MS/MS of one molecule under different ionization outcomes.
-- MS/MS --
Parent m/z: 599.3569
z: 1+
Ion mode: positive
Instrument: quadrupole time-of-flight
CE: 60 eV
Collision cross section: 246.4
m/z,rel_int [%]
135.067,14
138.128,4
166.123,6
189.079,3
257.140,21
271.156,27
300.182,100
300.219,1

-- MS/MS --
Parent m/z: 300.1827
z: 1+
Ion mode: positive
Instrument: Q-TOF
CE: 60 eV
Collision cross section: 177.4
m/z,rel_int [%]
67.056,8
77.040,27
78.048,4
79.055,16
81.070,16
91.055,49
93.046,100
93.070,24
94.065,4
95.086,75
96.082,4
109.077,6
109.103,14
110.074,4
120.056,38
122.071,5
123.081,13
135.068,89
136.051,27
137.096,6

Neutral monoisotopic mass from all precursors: 299.1748 from 599.3569 as [2M+H]+; 299.1754 from 300.1827 as [M+H]+.
What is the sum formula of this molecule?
C16H21N5O
Which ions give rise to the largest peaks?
from the [M+H]+ precursor, 135.068 C6H7N4+; 120.056 C6H6N3+; 95.086 C7H11+; 93.046 C5H5N2+; 91.055 C7H7+
Which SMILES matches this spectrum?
Cc1ccnc(-c2noc(C3CNCC34CCCCC4)n2)n1
So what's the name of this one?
4-[3-(4-methylpyrimidin-2-yl)-1,2,4-oxadiazol-5-yl]-2-azaspiro[4.5]decane
